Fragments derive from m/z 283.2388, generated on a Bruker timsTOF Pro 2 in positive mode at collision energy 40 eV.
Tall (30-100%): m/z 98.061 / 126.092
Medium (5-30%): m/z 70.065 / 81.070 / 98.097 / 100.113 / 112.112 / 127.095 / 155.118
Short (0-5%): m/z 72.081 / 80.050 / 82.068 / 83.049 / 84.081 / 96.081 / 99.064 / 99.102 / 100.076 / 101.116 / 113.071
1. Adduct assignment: [M+H]+
2. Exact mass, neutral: 282.2307
3. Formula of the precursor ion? C16H31N2O2+
4. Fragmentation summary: 126.092 C7H12NO+, 98.097 C6H12N+, 98.061 C5H8NO+
5. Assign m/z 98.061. C5H8NO+
6. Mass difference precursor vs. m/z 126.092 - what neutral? C9H19NO
7. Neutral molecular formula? C16H30N2O2
8. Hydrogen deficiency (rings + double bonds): 3
9. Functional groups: urea
10. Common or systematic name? 1-{[(2S,3R)-2-tert-butyloxolan-3-yl]methyl}-3-ethyl-3-(2-methylprop-2-en-1-yl)urea
11. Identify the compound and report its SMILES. C=C(C)CN(CC)C(=O)NCC1CCOC1C(C)(C)C
